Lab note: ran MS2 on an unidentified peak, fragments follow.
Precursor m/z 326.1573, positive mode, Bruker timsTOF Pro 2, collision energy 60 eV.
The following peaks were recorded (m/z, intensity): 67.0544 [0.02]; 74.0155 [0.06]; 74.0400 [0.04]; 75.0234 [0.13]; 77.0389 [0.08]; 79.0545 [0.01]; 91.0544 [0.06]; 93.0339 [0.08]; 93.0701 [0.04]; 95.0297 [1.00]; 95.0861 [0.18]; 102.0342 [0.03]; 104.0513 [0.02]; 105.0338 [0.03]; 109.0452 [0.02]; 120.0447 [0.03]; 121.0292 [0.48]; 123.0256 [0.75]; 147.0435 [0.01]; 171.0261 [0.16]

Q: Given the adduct [M+H]+, what is the neutral mass? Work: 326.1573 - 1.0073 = 325.1500 Da.
Accurate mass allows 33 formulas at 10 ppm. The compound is C17H21F2NO3 (+3.3 ppm, 7 rings plus double bonds).
Major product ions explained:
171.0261 C8H5F2O2+, loss of C9H17NO
95.0861 C7H11+, loss of C10H11F2NO3
93.0339 C6H5O+, loss of C11H17F2NO2
77.0389 C6H5+, loss of C11H17F2NO3; phenyl
75.0234 C6H3+, loss of C11H19F2NO3
Assign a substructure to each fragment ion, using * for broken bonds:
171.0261 *C(=O)c1ccccc1OC(F)F
95.0861 *CC1(*)CCCCC1
93.0339 *Oc1ccccc1*
77.0389 *c1ccccc1*
The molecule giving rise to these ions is C(=O)(c1ccccc1OC(F)F)N1CCOC2(CCCCC2)C1 (C17H21F2NO3).
